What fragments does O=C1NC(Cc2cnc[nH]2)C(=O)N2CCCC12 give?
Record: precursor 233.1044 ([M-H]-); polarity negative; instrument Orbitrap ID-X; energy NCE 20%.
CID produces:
41.998[6] <CNO->
67.030[11] <C3H3N2->
153.067[56] <C7H9N2O2->
165.067[12] <C8H9N2O2->
190.098[7] <C10H12N3O->
233.104[100] <C11H13N4O2->
